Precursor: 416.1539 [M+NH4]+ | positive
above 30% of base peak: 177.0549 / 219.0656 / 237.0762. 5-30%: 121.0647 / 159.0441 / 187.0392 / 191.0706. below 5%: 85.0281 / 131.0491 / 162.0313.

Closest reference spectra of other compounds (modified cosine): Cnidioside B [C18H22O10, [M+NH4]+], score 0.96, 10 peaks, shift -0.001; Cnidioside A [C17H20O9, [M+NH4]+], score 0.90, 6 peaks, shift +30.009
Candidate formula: C18H22O10
Which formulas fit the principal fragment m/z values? 237.0762 C12H13O5+; 219.0656 C12H11O4+; 191.0706 C11H11O3+; 187.0392 C11H7O3+; 177.0549 C10H9O3+; 162.0313 C9H6O3+; 159.0441 C10H7O2+; 121.0647 C8H9O+
Classification: Organooxygen compounds / Carbohydrates and carbohydrate conjugates
Which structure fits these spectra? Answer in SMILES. COc1cc2occc2c(OC2OC(CO)C(O)C(O)C2O)c1CCC(=O)O
Instrument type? Orbitrap ID-X
Energy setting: merged NCE 15/20/60
